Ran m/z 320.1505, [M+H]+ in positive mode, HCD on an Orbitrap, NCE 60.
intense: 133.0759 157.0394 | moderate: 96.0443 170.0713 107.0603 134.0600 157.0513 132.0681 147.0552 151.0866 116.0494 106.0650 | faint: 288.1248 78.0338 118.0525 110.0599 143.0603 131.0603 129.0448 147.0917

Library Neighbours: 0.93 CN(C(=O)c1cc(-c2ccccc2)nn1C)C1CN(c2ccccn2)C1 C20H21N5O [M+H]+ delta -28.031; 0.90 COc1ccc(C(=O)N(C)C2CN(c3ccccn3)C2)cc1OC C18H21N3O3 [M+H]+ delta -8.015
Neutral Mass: 319.1433
Formula: C18H17N5O
Fragments: 157.0394 C9H5N2O+; 133.0759 C8H9N2+; 96.0443 C5H6NO+
Groups: amide; benzene ring; pyridine
Smiles: c1ccnc(N2CC(N(C)C(=O)c3ccc4nccnc4c3)C2)c1
